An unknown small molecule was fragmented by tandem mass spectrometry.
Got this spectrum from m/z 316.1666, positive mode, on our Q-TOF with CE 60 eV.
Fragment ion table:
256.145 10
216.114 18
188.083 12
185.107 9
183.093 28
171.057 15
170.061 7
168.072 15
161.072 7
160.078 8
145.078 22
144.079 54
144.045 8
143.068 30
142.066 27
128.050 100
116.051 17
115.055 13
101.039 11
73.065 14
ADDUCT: [M+H]+
FORMULA: C17H21N3O3
SMILES: CCNC(=O)c1cc(NC(=O)C(C)(C)OC)nc2ccccc12
